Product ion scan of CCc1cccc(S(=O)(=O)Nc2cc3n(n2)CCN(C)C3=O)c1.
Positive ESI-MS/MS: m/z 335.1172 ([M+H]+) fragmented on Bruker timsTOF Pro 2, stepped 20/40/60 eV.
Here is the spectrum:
95.0483:0.08 123.0437:0.04
165.0783:0.34(C7H9N4O+) 166.0856:0.22
253.1097:0.02 254.1166:0.03
269.1397:0.12 317.1057:0.03(C15H17N4O2S+)
335.1182:1.00(C15H19N4O3S+)
